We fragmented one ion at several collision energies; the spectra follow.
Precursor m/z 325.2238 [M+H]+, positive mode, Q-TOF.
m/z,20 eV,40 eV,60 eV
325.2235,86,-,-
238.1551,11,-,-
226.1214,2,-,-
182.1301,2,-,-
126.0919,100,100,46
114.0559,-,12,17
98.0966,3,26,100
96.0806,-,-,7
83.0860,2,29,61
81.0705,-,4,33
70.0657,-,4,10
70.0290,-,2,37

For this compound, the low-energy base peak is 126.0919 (C7H12NO+) and the high-energy base peak is 98.0966 (C6H12N+).
Fragments	238.1551 C12H20N3O2+, 126.0919 C7H12NO+, 114.0559 C5H8NO2+, 98.0966 C6H12N+, 83.0860 C6H11+, 81.0705 C6H9+, 70.0657 C4H8N+, 70.0290 C3H4NO+
Formula	C16H28N4O3
Smiles	O=C(N1CCCCCC1)N1CCN(C(=O)N2CCOCC2)CC1
